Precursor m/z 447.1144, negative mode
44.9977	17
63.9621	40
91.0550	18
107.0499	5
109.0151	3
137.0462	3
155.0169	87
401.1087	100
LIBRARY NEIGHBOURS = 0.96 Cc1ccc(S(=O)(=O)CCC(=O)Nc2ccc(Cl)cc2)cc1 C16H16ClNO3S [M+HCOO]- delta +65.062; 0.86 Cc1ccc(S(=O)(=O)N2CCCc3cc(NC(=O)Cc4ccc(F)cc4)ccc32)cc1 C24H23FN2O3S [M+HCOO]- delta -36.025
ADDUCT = [M+HCOO]-
FORMULA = C19H19FN4O3S
SMILES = n1cn(Cc2cccc(F)c2)nc1NC(=O)CCS(=O)(=O)c1ccc(C)cc1
NAME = N-{1-[(3-fluorophenyl)methyl]-1H-1,2,4-triazol-3-yl}-3-(4-methylbenzenesulfonyl)propanamide
INSTRUMENT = Orbitrap ID-X, MSn scans merged into one pseudo-MS2
COLLISION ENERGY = merged NCE 15/20/40/60
